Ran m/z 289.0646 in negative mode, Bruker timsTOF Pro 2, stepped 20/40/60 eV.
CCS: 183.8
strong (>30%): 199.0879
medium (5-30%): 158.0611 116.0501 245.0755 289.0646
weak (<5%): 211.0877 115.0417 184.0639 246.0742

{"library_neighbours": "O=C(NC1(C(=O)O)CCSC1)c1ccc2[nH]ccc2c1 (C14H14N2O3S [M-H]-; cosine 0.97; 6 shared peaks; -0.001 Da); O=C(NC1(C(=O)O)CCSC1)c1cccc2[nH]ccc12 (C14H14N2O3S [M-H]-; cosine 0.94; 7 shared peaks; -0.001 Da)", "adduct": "[M-H]-", "neutral_mass": "290.0725", "candidate_formulas": "C14H14N2O3S (-2.2 ppm), C6H16ClFN6O2S (-3.2 ppm), C14H11F5O (-3.9 ppm), C22H10O (-4.4 ppm); 52 CHNOPSFCl formulas within 10 ppm", "formula": "C14H14N2O3S", "neutral_losses": "CO2 (carbon dioxide) to 245.0755", "groups": "carboxylic acid, amide, thioether, benzene ring, indole", "name": "3-(1H-indole-6-amido)thiolane-3-carboxylic acid", "smiles": "OC(=O)C1(NC(=O)c2ccc3cc[nH]c3c2)CCSC1"}
